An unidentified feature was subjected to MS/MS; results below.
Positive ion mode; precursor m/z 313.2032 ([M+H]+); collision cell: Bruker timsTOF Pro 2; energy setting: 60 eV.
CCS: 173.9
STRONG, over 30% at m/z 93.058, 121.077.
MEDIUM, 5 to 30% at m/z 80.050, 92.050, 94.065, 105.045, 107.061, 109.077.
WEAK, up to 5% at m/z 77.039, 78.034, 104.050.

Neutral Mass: 312.1950
Precursor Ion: C18H25N4O+
Fragments: 121.077 C7H9N2+; 94.065 C6H8N+; 93.058 C6H7N+
Diagnostic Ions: 77.039 = phenyl
Formula: C18H24N4O
Rdbe: 9
Groups: amide; aniline nitrogen; benzene ring; pyridine
Smiles: CC(=O)Nc1cccc(NCc2ccc(N(C)C(C)C)nc2)c1
